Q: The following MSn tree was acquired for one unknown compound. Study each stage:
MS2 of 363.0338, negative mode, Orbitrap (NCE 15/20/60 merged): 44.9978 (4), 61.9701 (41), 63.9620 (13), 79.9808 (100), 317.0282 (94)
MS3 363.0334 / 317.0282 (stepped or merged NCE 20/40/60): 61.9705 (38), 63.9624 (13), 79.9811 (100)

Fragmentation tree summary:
C12H13ClFN4O4S-, minus CH2O2 gives C11H11ClFN4O2S-
Question: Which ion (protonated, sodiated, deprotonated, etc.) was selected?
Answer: [M+HCOO]-
Question: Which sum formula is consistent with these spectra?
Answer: C11H12ClFN4O2S
Question: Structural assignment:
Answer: c1c(CCS(N)(=O)=O)nnn1Cc1ccc(F)c(Cl)c1
